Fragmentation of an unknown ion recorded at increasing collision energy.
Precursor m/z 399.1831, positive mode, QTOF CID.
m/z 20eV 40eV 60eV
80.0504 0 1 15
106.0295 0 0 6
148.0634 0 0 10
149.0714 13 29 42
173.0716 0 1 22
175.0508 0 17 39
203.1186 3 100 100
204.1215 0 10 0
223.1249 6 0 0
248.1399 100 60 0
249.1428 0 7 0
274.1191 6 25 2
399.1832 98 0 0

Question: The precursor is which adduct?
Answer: [M+H]+
Question: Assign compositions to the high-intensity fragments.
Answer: 274.1191 C14H16N3O3+; 149.0714 C8H9N2O+
Question: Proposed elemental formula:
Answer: C21H23FN4O3
Question: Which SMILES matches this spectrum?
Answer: CCCC(NC(=O)NCc1ccc(F)cc1)C(=O)Nc1ccc2nc(C)oc2c1
